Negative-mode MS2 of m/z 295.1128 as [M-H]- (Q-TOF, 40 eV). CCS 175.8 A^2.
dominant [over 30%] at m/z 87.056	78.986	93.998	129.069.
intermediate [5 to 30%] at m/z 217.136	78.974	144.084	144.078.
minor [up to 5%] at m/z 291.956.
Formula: C14H20N2O3S
Groups: amide, sulfonamide, benzene ring
Smiles: CC(NS(C)(=O)=O)C(=O)NC1c2ccccc2CC1C
